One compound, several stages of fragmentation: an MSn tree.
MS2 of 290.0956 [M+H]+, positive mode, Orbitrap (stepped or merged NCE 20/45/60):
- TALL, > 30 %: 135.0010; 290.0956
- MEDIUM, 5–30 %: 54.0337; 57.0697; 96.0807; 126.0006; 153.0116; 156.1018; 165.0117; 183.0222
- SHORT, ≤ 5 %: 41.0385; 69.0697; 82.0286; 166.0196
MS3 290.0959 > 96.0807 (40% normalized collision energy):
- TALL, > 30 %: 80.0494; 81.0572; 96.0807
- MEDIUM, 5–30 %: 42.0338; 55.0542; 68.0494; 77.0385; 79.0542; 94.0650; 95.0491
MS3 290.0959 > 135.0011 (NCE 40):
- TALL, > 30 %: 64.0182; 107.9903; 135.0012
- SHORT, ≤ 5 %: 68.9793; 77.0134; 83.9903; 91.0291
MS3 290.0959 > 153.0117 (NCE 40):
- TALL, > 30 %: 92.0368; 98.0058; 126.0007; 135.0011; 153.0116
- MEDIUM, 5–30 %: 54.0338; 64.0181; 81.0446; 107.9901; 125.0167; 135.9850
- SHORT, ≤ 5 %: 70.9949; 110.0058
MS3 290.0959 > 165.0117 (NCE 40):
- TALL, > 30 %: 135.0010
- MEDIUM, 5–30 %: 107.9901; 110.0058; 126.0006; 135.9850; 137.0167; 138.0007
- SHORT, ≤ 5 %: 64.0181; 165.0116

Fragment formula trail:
C14H16N3O2S+ -(C8H6N2O2S)-> C6H10N+
C14H16N3O2S+ -(C8H13NO2)-> C6H3N2S+
C14H16N3O2S+ -(C8H11NO)-> C6H5N2OS+
C14H16N3O2S+ -(C7H11NO)-> C7H5N2OS+
Formula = C14H15N3O2S
Smiles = CC(C)(C)c1cc(Cn2cnc3sccc3c2=O)no1
